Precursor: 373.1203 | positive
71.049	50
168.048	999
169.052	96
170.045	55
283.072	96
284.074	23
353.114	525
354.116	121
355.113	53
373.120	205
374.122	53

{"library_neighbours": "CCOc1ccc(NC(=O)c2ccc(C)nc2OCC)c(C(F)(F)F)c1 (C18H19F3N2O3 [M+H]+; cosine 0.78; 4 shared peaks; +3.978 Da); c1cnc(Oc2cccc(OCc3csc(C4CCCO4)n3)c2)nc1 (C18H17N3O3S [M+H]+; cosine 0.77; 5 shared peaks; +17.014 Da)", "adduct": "[M+H]+", "neutral_mass": "372.1119", "formula": "C17H19F3N2O2S", "fragments": "355.113 C17H18F3N2OS+; 353.114 C17H19F2N2O2S+; 283.072 C13H13F2N2OS+; 71.049 C4H7O+", "smiles": "c1(C2CCCO2)nc(CNc2cc(C(F)(F)F)ccc2OCC)cs1", "name": "2-ethoxy-N-{[2-(oxolan-2-yl)-1,3-thiazol-4-yl]methyl}-5-(trifluoromethyl)aniline", "instrument": "Bruker timsTOF Pro 2", "collision_energy": "20 eV", "ccs": "179.3"}
